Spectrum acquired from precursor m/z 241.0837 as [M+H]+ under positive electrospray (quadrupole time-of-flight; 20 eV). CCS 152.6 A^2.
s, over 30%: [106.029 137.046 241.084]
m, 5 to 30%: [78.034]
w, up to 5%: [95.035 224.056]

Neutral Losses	H3N (ammonia) to 224.056
Formula	C11H8N6O
Groups	amide, pyridine, pyrimidine
Smiles	O=C(Nc1ccnc2ncnn12)c1cccnc1
Name	N-{[1,2,4]triazolo[1,5-a]pyrimidin-7-yl}pyridine-3-carboxamide
